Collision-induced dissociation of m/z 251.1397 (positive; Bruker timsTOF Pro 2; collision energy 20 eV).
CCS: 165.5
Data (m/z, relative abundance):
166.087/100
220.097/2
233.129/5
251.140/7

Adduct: [M+H]+
Formula: C13H18N2O3
Fragments: 233.129 C13H17N2O2+, 166.087 C9H12NO2+
Smiles: CNC1CCN(c2cc(OC)cc(OC)c2)C1=O
